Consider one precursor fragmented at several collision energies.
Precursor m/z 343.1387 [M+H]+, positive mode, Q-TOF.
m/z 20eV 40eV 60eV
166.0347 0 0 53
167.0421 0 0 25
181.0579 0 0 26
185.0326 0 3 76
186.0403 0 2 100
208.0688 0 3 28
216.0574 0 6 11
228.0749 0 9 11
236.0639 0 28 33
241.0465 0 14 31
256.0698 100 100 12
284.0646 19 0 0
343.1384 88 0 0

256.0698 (C11H9F3N3O+) rules the low-energy spectrum, and 186.0403 (C8H5F3N2+) rules the high-energy one.
Exercise: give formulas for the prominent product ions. 284.0646 C12H9F3N3O2+, 256.0698 C11H9F3N3O+, 228.0749 C10H9F3N3+, 186.0403 C8H5F3N2+, 185.0326 C8H4F3N2+, 167.0421 C8H5F2N2+. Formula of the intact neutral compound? C15H17F3N4O2. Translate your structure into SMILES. CC(C)NC(=O)C(C)NC(=O)c1ccc2nc(C(F)(F)F)cn2c1.
